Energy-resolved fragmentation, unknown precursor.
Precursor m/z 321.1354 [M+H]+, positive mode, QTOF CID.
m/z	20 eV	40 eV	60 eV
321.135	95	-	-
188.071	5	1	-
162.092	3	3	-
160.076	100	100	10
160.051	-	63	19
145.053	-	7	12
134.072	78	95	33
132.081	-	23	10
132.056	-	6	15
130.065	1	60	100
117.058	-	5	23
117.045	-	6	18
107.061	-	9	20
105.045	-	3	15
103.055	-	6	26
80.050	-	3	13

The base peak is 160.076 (C10H10NO+) when the collision energy is low and 130.065 (C9H8N+) when it is high.
Question: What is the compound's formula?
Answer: C18H16N4O2
Question: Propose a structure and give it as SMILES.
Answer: COc1cccc2[nH]cc(CC(=O)Nc3cccc4cn[nH]c34)c12
